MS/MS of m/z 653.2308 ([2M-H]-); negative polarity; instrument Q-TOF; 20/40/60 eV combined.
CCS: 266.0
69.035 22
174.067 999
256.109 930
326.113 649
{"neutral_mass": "327.1195", "formula": "C15H16F3N3O2", "precursor_ion": "C30H31F6N6O4-", "rdbe": "8", "smiles": "Cc1ccc(-c2noc(N3CCC(O)(C(F)(F)F)CC3)n2)cc1"}
